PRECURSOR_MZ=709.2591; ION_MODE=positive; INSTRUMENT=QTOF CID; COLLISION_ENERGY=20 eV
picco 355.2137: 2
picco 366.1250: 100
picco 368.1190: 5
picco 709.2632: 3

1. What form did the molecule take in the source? [2M+Na]+
2. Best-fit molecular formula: C18H21N3O2S
